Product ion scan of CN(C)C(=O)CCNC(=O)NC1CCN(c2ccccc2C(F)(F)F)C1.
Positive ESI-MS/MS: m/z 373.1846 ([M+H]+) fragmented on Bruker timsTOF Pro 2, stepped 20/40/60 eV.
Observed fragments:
strong (>30%): 100.0763 117.1031 143.0825 214.0847 231.1111 257.0903 373.1847
medium (5-30%): 328.1272
